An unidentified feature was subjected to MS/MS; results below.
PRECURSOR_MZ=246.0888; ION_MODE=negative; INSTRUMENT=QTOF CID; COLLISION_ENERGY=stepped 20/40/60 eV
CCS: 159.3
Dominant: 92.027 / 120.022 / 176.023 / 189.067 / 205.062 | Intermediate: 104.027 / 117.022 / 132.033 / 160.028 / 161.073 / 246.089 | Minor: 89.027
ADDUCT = [M-H]-
PRECURSOR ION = C12H12N3O3-
FORMULA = C12H13N3O3
RDBE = 8
GROUPS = amide, benzene ring
SMILES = CCOc1ccc(C(=O)Nc2nonc2C)cc1
NAME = 4-ethoxy-N-(4-methyl-1,2,5-oxadiazol-3-yl)benzamide
